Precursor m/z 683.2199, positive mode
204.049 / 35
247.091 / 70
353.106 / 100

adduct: [2M+Na]+
neutral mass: 330.1150
formula: C16H18N4O2S
precursor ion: C32H36N8NaO4S2+
instrument: Bruker timsTOF Pro 2
collision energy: 40 eV
ccs: 233.6
